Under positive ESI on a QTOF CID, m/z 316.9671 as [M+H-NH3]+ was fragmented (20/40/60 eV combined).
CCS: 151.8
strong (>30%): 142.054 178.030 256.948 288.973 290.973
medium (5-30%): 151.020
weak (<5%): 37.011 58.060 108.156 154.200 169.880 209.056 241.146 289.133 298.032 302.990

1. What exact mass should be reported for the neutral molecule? 332.9880
2. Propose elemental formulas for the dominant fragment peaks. 288.973 C10H11BrClN2O+, 256.948 C9H7BrClN2+, 178.030 C9H7ClN2+
3. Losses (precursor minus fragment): CO (carbon monoxide) to 288.973
4. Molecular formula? C11H13BrClN3O2
5. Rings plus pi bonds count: 6
6. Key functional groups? amide, methoxy, aniline nitrogen, pyridine, pyrrolidine, aryl chloride, aryl bromide
7. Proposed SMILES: c1(Br)cnc(N2CC(OC)CC2C(N)=O)c(Cl)c1
